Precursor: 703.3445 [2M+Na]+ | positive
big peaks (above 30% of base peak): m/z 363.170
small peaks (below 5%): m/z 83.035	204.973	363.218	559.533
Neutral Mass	340.1787
Formula	C20H24N2O3
Instrument	Bruker timsTOF Pro 2
Collision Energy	20 eV
Ccs	268.0
